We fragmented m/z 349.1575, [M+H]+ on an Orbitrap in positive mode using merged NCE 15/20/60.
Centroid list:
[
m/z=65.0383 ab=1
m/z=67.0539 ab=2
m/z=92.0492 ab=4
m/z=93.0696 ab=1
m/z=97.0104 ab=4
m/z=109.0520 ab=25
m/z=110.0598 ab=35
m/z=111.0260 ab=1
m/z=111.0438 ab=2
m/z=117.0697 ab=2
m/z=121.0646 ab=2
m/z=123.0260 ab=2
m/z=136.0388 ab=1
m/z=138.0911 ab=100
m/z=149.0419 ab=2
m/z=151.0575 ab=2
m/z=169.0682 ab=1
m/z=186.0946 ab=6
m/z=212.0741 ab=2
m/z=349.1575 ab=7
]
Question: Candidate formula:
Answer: C18H24N2O3S
Question: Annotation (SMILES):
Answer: CCOc1ccccc1NC(=O)NCCC(CCO)c1cccs1
